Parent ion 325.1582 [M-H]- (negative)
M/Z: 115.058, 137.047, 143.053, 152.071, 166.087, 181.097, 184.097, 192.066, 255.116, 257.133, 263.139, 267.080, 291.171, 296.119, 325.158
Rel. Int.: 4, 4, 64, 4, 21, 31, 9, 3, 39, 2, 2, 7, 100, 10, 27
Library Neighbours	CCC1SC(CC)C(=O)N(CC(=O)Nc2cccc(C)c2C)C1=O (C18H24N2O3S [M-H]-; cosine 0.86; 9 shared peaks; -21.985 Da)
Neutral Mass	326.1664
Formula	C16H26N2O3S
Precursor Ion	C16H25N2O3S-
Fragments	296.119 C14H20N2O3S-; 291.171 C16H23N2O3-; 267.080 C12H15N2O3S-; 255.116 C12H19N2O2S-; 181.097 C9H13N2O2-; 166.087 C9H12NO2-; 143.053 C7H11OS-; 137.047 C7H7NO2-
Rdbe	5
Name	N-cyclohexyl-2-(2,6-diethyl-3,5-dioxothiomorpholin-4-yl)acetamide
Smiles	CCC1SC(CC)C(=O)N(CC(=O)NC2CCCCC2)C1=O
Instrument	Orbitrap ID-X
Collision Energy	NCE 30
